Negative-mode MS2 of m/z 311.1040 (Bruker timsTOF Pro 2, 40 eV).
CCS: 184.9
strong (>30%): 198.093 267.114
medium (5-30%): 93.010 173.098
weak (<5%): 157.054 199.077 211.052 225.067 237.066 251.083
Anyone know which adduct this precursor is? [M-H]-
Which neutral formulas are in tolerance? C17H16N2O4 (+0.9 ppm), C9H17F5N2O4 (+1.4 ppm), C15H18F2N2OS (+1.6 ppm), C9H20N4O6S (+3.0 ppm), C20H15F3 (-4.2 ppm); 53 CHNOPSFCl formulas within 10 ppm
Formula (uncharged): C17H16N2O4
Detected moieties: carboxylic acid; benzene ring; pyrimidine
Assigned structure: CC1(C)Cc2cc(C=Cc3ncc(C(=O)O)c(=O)[nH]3)ccc2O1
Assigned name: 2-[2-(2,2-dimethyl-2,3-dihydro-1-benzofuran-5-yl)ethenyl]-6-oxo-1,6-dihydropyrimidine-5-carboxylic acid
